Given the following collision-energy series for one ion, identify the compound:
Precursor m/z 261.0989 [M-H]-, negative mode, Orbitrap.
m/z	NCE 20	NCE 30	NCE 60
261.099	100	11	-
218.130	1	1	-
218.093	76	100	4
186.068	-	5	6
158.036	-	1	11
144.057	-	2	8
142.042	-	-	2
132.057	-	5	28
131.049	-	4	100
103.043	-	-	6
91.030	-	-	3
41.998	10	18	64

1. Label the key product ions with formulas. 218.093 C11H12N3O2-; 158.036 C8H4N3O-; 132.057 C7H6N3-; 41.998 CNO-
2. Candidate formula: C12H14N4O3
3. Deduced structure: COCCC(=O)Nc1ccc2[nH]nc(C(N)=O)c2c1
